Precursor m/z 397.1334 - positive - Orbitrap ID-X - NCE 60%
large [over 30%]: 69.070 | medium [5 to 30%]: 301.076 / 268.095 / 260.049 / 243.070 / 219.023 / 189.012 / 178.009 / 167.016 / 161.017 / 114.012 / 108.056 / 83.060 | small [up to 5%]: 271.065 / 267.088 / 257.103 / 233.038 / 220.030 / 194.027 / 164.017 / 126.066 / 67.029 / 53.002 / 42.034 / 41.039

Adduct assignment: [M+H]+. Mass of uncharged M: 396.1256. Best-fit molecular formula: C20H20N4O3S. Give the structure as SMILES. Cc1cc(NC(=O)C2CCCC2)n(-c2nc(-c3ccc4c(c3)OCO4)cs2)n1.
